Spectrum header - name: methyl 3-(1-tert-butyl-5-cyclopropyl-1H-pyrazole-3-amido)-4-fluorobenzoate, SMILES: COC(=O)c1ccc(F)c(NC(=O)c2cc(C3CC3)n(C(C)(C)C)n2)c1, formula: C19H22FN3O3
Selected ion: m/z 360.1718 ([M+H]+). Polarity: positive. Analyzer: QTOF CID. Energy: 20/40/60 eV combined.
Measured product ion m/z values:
77.039 / 14 (C6H5+) | 135.056 / 100 | 191.119 / 7 | 304.109 / 20 (C15H15FN3O3+)
Ion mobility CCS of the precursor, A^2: 193.1
